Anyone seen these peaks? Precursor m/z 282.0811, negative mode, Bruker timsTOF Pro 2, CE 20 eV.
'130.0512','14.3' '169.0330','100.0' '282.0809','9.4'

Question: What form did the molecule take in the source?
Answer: [M-H]-
Question: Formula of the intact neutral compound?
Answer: C13H17NO4S
Question: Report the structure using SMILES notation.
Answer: O=C(O)C1COCCN1C(=O)CCCc1cccs1
